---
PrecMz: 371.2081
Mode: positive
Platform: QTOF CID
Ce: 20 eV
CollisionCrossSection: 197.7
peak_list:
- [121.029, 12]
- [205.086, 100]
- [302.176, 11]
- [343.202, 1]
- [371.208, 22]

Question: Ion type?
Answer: [M+H]+
Question: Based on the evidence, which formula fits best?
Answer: C20H26N4O3
Question: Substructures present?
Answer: amide, benzene ring, piperidine
Question: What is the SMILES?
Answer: O=C(c1ccc(OC2CCOCC2)cc1)N1CCCC(Cn2ccnn2)C1
